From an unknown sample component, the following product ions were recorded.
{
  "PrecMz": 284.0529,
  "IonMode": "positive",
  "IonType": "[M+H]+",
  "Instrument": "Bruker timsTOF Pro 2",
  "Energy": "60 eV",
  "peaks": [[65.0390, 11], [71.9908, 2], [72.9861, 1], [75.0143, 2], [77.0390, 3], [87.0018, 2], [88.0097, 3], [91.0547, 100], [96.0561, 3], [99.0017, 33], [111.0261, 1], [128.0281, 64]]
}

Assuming [M+H]+, what neutral mass results? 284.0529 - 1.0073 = 283.0456 Da.
formula_candidates=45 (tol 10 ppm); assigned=C11H13N3O2S2; error=+2.5 ppm; rdbe=7
Fragment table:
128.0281 C4H6N3S+, loss of C7H8O2S
99.0017 C3H3N2S+, loss of C8H11NO2S
91.0547 C7H7+, loss of C4H7N3O2S2
Product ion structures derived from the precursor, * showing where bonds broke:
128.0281 *N(C)c1nnc(C)s1
99.0017 *c1nnc(C)s1
91.0547 *c1ccc(C)cc1
Answer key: N,4-dimethyl-N-(5-methyl-1,3,4-thiadiazol-2-yl)benzene-1-sulfonamide (C11H13N3O2S2); SMILES Cc1ccc(S(=O)(=O)N(C)c2nnc(C)s2)cc1
